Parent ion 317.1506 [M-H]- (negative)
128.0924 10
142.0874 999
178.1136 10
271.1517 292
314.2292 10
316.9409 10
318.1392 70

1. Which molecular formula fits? C17H22N2O4
2. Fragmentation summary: 142.0874 C7H12NO2-
3. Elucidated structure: CC(=O)Nc1ccc(CC(=O)N2CC(C(=O)O)CCC2C)cc1
4. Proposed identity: 1-[2-(4-acetamidophenyl)acetyl]-6-methylpiperidine-3-carboxylic acid
5. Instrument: Bruker timsTOF Pro 2
6. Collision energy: 20 eV
7. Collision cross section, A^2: 181.0
